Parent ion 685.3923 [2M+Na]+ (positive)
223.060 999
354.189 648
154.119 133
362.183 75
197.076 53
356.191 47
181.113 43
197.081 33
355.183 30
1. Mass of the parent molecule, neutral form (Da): 331.2008
2. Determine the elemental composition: C17H25N5O2
3. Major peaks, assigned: 354.189 C17H25N5NaO2+, 223.060 C10H8N4NaO+, 154.119 C7H17NNaO+
4. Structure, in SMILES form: N(C(=O)NCC(C)(O)C(C)CC)c1ccnn1Cc1ccccn1
5. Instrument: Bruker timsTOF Pro 2
6. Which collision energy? 60 eV
7. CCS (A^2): 256.8
